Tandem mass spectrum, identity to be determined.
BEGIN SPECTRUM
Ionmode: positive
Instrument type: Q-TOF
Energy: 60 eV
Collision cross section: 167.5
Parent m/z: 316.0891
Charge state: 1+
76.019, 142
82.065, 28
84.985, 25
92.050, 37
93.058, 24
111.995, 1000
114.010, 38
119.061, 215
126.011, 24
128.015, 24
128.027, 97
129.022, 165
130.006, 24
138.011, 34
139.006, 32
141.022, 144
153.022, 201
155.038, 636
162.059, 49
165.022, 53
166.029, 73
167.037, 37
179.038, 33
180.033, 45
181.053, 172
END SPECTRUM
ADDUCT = [M+H]+
NEUTRAL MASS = 315.0808
PRECURSOR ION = C13H19ClN3O2S+
FRAGMENTS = 155.038 C7H8ClN2+; 119.061 C7H7N2+; 111.995 C5H3ClN+
FORMULA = C13H18ClN3O2S
SMILES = C1CN(c2ccc(Cl)cn2)CCN1C1CCS(=O)(=O)C1
NAME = 3-[4-(5-chloropyridin-2-yl)piperazin-1-yl]-1lambda6-thiolane-1,1-dione
